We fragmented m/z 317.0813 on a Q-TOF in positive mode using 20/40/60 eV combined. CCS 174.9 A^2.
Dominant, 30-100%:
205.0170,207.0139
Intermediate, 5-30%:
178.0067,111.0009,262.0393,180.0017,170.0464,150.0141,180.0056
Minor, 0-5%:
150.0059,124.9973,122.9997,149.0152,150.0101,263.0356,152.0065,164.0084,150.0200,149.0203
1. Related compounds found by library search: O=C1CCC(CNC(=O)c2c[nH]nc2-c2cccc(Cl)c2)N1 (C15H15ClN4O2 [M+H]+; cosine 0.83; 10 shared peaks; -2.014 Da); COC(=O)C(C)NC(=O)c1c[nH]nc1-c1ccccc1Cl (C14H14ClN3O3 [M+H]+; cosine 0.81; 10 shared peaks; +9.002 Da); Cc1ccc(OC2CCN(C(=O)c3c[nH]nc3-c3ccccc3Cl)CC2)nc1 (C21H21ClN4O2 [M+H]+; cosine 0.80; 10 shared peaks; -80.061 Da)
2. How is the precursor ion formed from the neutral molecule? [M+H]+
3. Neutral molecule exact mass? 316.0727
4. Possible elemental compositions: C11H14FN4O4P (+1.1 ppm), C20H12O4 (+1.5 ppm), C9H15ClF2N4O4 (-3.1 ppm), C15H13ClN4O2 (+4.2 ppm), C11H19Cl2FN2O3 (-5.2 ppm); 75 CHNOPSFCl formulas within 10 ppm
5. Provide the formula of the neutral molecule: C15H13ClN4O2
6. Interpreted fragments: 262.0393 C12H9ClN3O2+; 205.0170 C10H6ClN2O+; 111.0009 C6H4Cl+
7. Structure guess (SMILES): C#CCNC(=O)CNC(=O)c1c[nH]nc1-c1cccc(Cl)c1
